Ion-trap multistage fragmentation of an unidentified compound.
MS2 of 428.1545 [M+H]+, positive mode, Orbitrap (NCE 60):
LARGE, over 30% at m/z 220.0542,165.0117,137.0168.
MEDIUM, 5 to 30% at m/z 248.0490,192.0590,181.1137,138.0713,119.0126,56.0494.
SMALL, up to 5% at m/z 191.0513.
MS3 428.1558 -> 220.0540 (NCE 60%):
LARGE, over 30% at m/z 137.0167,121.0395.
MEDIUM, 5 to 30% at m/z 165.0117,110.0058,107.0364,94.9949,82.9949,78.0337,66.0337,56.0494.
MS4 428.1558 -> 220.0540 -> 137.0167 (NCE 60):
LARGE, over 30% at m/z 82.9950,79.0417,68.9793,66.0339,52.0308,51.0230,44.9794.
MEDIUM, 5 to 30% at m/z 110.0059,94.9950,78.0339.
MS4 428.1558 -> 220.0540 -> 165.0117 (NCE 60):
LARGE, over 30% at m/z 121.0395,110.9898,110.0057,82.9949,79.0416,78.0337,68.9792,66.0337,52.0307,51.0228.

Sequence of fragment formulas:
C21H23FN5O2S+ -(C11H13FN2O)-> C10H10N3OS+ -(C4H5NO)-> C6H5N2S+
C21H23FN5O2S+ -(C11H13FN2O)-> C10H10N3OS+ -(C3H5N)-> C7H5N2OS+
Deduce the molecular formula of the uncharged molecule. C21H22FN5O2S. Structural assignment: CCc1nc2sc(C(c3ccco3)N3CCN(c4ccccc4F)CC3)c(O)n2n1.
